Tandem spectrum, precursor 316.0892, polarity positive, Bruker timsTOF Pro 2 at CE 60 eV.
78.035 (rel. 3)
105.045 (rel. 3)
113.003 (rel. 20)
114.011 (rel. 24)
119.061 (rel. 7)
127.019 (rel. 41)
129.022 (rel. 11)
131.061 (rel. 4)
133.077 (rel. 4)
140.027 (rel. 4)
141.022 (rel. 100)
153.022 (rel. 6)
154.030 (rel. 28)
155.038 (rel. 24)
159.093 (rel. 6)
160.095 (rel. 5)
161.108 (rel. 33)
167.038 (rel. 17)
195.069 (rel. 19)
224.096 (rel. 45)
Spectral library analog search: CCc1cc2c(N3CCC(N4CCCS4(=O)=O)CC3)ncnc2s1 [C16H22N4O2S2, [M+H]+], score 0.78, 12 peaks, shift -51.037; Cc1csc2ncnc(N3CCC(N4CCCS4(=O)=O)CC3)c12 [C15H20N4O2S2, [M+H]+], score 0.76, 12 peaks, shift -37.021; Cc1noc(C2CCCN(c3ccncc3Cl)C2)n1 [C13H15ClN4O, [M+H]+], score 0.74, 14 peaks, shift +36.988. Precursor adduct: [M+H]+. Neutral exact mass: 315.0808. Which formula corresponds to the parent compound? C13H18ClN3O2S. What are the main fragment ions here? 224.096 C11H15ClN3+, 195.069 C10H12ClN2+, 155.038 C7H8ClN2+, 141.022 C6H6ClN2+, 114.011 C5H5ClN+. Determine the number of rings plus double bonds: 6. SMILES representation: C1CN(c2ccncc2Cl)CCC1N1CCCS1(=O)=O.
